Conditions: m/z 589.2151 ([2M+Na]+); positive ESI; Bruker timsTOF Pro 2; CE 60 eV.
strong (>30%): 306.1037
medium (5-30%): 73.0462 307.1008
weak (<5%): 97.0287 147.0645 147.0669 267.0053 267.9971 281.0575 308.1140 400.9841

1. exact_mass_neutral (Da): 283.1121
2. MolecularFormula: C16H14FN3O
3. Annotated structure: Cc1ccn(Cc2ccn(-c3cccc(F)c3)n2)c(=O)c1
